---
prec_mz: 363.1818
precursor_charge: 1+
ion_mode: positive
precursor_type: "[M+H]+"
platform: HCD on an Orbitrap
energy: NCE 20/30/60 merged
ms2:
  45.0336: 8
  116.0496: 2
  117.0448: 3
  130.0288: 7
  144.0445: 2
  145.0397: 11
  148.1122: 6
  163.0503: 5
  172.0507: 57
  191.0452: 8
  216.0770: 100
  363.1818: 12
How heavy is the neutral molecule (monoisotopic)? 362.1743. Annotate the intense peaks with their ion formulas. 216.0770 C11H10N3O2+; 172.0507 C9H6N3O+; 148.1122 C10H14N+; 145.0397 C8H5N2O+; 130.0288 C8H4NO+. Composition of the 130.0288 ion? C8H4NO+. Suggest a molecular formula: C21H22N4O2. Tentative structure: CCc1ccc(C2CNCCN2C(=O)c2n[nH]c(=O)c3ccccc23)cc1.
